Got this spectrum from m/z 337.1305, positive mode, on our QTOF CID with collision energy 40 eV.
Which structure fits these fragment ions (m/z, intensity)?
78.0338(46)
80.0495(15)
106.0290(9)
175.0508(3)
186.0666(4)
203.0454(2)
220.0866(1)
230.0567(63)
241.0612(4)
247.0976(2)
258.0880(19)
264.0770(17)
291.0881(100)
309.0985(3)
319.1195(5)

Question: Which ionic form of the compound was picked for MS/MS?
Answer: [M+H]+
Question: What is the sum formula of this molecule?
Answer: C18H16N4O3
Question: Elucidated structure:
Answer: CCOC(=O)c1ccc(-n2ccnc2)c(NC(=O)c2ccccn2)c1
